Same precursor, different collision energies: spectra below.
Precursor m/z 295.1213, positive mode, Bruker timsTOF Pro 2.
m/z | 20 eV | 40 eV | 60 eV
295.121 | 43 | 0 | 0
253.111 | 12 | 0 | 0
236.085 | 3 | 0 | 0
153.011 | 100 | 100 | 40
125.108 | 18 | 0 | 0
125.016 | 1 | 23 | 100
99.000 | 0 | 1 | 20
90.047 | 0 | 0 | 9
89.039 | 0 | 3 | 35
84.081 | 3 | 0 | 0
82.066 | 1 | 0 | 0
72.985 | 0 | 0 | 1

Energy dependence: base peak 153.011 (C8H6ClO+) at low CE -> 125.016 (C7H6Cl+) at high CE.
Q: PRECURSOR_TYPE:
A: [M+H]+
Q: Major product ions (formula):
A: 253.111 C13H18ClN2O+; 153.011 C8H6ClO+; 125.108 C7H13N2+; 125.016 C7H6Cl+; 89.039 C7H5+
Q: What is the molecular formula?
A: C15H19ClN2O2
Q: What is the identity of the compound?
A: N-{[1-(2-chloro-4-methylbenzoyl)pyrrolidin-3-yl]methyl}acetamide
Q: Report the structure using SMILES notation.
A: CC(=O)NCC1CCN(C(=O)c2ccc(C)cc2Cl)C1
